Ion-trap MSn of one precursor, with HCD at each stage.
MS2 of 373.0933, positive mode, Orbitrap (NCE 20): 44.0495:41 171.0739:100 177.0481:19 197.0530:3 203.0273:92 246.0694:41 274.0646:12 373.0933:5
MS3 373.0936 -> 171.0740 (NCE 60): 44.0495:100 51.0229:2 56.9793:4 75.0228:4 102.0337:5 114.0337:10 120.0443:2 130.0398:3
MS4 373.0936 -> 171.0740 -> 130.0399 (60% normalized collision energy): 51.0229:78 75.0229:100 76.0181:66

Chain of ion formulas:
C15H16F3N4O2S+ -(C10H6N2OS)-> C5H10F3N2O+
1. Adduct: [M+H]+
2. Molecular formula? C15H15F3N4O2S
3. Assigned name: 2-{[(3-phenyl-1,2-thiazol-4-yl)carbamoyl]amino}-N-(2,2,2-trifluoroethyl)propanamide
4. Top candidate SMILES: CC(NC(=O)Nc1csnc1-c1ccccc1)C(=O)NCC(F)(F)F
